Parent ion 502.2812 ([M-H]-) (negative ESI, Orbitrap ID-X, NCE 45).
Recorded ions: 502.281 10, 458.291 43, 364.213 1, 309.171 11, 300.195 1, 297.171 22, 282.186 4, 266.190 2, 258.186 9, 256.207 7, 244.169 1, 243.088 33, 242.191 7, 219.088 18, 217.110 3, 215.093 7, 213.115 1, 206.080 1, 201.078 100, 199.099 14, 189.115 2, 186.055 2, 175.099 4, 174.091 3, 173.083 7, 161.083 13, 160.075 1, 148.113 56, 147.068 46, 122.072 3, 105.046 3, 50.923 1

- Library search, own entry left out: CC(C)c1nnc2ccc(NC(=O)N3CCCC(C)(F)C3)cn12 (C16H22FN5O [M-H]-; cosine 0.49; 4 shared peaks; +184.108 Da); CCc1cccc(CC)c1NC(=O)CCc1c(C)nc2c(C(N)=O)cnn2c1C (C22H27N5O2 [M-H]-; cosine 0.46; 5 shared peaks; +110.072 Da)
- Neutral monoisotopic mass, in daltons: 503.2896
- what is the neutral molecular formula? C29H37N5O3
- Ontology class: Triazolopyrimidines
- Translate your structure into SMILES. CCc1cc(CCC2(C3CCCC3)CC(O)=C(Cc3nc4nc(C)cc(C)n4n3)C(=O)O2)cc(CC)n1
- Compound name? Filibuvir
